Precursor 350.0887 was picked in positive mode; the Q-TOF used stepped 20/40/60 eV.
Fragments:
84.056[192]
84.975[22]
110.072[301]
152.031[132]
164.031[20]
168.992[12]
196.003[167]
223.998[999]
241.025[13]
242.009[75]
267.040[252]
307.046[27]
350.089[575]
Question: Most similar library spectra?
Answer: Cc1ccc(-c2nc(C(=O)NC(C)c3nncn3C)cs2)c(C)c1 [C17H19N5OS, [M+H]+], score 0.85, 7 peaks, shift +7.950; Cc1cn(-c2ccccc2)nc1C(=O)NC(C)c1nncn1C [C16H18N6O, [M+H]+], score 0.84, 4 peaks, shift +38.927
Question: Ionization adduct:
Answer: [M+H]+
Question: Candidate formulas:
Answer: C15H13F2N5OS (+1.5 ppm), C13H19NO8S (-4.9 ppm), C15H21Cl2NO4 (-9.6 ppm); 96 CHNOPSFCl formulas within 10 ppm
Question: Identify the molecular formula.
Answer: C15H13F2N5OS
Question: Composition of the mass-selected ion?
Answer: C15H14F2N5OS+
Question: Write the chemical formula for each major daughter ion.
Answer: 267.040 C12H9F2N2OS+, 223.998 C10H4F2NOS+, 196.003 C9H4F2NS+, 110.072 C5H8N3+, 84.056 C3H6N3+
Question: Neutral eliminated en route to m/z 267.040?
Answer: C3H5N3
Question: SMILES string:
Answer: CC(NC(=O)c1csc(-c2c(F)cccc2F)n1)c1nncn1C
